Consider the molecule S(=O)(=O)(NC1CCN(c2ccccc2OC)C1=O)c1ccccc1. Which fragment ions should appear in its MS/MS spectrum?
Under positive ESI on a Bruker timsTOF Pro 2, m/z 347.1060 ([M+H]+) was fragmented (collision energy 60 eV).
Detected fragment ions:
mz,height,annotation
120.045,100,C7H6NO+
121.052,56,C7H7NO+
77.039,33,C6H5+
136.076,18,C8H10NO+
97.011,12,C5H5S+
134.060,10,C8H8NO+
108.045,10,C6H6NO+
106.066,10,C7H8N+
125.006,6,C6H5OS+
93.058,6,C6H7N+
130.066,5,C9H8N+
91.055,4,C7H7+
93.034,4,C6H5O+
80.050,3,C5H6N+
146.060,3,C9H8NO+
118.066,3,C8H8N+
CCS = 178.7
